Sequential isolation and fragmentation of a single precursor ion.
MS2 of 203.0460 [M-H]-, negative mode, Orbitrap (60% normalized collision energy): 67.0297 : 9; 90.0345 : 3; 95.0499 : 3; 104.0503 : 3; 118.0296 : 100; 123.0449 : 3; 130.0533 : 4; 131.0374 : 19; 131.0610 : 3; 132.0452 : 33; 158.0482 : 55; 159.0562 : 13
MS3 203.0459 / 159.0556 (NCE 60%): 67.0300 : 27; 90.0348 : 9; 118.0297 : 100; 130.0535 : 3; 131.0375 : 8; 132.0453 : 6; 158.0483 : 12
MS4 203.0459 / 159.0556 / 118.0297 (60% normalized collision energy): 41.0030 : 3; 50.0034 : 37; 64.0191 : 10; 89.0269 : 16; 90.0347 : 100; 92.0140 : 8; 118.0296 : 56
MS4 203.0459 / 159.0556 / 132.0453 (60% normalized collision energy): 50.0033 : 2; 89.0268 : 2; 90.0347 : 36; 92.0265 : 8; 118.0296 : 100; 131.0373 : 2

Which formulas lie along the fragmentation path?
C10H7N2O3-, minus CO2 gives C9H7N2O-, minus C2H3N gives C7H4NO-
C10H7N2O3-, minus CO2 gives C9H7N2O-, minus CHN gives C8H6NO-
FORMULA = C10H8N2O3
SMILES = O=C(O)c1cc(-n2ccnc2)ccc1O
